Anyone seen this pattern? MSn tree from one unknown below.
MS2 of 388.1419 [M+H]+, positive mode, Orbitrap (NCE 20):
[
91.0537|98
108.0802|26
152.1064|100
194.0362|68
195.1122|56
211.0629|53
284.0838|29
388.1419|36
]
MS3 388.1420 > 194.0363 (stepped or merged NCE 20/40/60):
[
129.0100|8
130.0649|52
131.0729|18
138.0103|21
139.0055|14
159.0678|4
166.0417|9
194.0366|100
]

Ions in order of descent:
C20H23ClN3O3+ -(C10H14N2O2)-> C10H9ClNO+
- Which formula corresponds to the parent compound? C20H22ClN3O3
- Elucidated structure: O=C(NC1CC(=O)N(c2ccc(Cl)cc2)C1)N(CCO)Cc1ccccc1
